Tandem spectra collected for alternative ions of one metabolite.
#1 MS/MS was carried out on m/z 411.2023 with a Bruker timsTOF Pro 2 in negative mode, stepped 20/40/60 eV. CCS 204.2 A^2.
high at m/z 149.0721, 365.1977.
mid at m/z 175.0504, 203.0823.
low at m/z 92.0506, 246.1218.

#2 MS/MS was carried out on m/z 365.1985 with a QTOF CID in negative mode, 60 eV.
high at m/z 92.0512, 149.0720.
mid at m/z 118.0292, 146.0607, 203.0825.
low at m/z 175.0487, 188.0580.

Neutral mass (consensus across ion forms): 366.2041 from 411.2023 as [M+HCOO]-; 366.2058 from 365.1985 as [M-H]-
FORMULA	C21H26N4O2
FRAGMENTS	from the [M+HCOO]- precursor, 365.1977 C21H25N4O2-, 203.0823 C11H11N2O2-, 175.0504 C9H7N2O2-, 149.0721 C8H9N2O-, 92.0506 C6H6N-
SMILES	CNC(=O)c1cccc(NC(=O)C(C)N2CCN(C)c3ccccc3C2)c1
